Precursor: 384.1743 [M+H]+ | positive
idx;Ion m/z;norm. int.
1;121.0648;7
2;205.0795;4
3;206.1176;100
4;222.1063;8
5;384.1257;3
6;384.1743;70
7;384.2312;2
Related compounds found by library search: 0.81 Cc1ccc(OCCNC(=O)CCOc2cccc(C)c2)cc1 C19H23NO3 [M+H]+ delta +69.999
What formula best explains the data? C21H25N3O2S
Annotated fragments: 222.1063 C11H16N3S+, 206.1176 C12H16NO2+, 205.0795 C11H13N2S+, 121.0648 C8H9O+
Structure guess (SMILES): COc1ccc(CCC(=O)NCCn2nc(C)c(-c3cccs3)c2C)cc1
MS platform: Orbitrap ID-X
Collision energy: NCE 20%
